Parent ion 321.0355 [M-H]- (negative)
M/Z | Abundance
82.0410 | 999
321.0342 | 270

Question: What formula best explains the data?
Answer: C13H15BrN4O
Question: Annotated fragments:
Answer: 82.0410 C3H4N3-
Question: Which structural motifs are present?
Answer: amide; benzene ring; aryl bromide
Question: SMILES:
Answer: Cc1cc(Br)cc(C(=O)NCCn2cnnc2C)c1
Question: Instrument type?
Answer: Bruker timsTOF Pro 2
Question: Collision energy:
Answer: 20 eV
Question: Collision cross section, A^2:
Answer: 171.8
